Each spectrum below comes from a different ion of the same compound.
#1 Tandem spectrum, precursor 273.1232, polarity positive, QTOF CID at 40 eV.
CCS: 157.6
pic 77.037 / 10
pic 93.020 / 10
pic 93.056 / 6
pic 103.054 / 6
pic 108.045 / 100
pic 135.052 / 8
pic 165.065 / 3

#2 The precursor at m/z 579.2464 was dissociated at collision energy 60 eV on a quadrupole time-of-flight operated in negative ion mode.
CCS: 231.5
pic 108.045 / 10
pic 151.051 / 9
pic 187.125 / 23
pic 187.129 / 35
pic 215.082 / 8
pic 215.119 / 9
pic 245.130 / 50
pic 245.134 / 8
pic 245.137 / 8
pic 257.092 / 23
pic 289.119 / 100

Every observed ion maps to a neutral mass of 290.1265 from 273.1232 as [M+H-H2O]+; 290.1268 from 579.2464 as [2M-H]-.
Question: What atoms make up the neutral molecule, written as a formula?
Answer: C15H18N2O4
Question: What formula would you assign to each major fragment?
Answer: from the [2M-H]- precursor, 289.119 C15H17N2O4-, 257.092 C14H13N2O3-, 245.130 C14H17N2O2-, 187.125 C12H15N2-, 108.045 C6H6NO-
Question: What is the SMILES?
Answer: COc1ccnc(C(=O)N2CCC3(CC2)CC3C(=O)O)c1
